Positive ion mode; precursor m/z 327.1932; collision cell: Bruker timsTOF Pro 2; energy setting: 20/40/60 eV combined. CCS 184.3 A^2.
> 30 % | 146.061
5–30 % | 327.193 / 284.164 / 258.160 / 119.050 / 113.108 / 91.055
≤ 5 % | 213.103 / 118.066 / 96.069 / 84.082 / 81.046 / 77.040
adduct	[M+H]+
formula	C17H22N6O
smiles	COc1ccc(CN2CC(N(C)C)C(n3ccnn3)C2)cc1C#N
name	5-{[(3R,4S)-3-(dimethylamino)-4-(1H-1,2,3-triazol-1-yl)pyrrolidin-1-yl]methyl}-2-methoxybenzonitrile
